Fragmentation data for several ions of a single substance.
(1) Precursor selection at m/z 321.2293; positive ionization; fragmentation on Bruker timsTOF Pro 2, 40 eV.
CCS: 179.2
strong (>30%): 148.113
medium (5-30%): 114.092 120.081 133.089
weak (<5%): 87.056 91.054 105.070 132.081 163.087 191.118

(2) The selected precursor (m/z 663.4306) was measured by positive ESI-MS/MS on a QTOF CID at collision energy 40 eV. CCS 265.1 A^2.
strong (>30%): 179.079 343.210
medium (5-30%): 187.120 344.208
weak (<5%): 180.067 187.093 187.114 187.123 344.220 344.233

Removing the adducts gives 320.2220 from 321.2293 as [M+H]+; 320.2207 from 663.4306 as [2M+Na]+.
{"formula": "C17H28N4O2", "fragments": "from the [2M+Na]+ precursor, 343.210 C17H28N4NaO2+, 179.079 C7H12N2NaO2+", "smiles": "CC(C)C(=O)NCCNC(=O)NC(CN(C)C)c1ccccc1"}
